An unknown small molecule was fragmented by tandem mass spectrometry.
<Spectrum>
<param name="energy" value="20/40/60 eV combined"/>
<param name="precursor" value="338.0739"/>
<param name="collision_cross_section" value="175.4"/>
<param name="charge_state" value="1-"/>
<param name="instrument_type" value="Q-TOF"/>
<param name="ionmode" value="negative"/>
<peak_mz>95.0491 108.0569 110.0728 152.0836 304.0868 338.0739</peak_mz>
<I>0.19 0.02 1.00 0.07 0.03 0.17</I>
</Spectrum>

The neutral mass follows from [M-H]- as 338.0739 + 1.0073 = 339.0812 Da.
10 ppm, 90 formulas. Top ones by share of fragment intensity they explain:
C12H21NO6S2 +0.4 ppm, 100%
C8H18ClN9S2 -1.0 ppm, 100%
C15H18ClN3O2S +1.0 ppm, 100%
C13H17N5O2S2 -3.5 ppm, 100%
C10H19Cl2N7S +3.6 ppm, 100%
Same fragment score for C15H18ClN3O2S and C12H21NO6S2; reported formula C15H18ClN3O2S (error +1.0 ppm, RDBE 8).
With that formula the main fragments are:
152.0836 C7H10N3O-, loss of C8H7ClOS
110.0728 C5H8N3-, loss of C10H9ClO2S
Portions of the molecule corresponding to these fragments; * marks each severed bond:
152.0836 *CC(=O)Nc1cc(C)nn1C
110.0728 *Nc1cc(C)nn1C
We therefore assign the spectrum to c1(C)cc(NC(=O)CSCc2cc(OC)ccc2Cl)n(C)n1, a compound of formula C15H18ClN3O2S.
